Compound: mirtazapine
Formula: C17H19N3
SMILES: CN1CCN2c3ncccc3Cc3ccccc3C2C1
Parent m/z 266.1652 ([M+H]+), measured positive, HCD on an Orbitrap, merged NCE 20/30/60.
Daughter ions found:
strong (>30%): 72.0807 195.0919 266.1657
medium (5-30%): 194.0841 209.1078
weak (<5%): 44.0494 58.0649 70.0650 115.0540 168.0809 180.0810 223.1235 235.1236
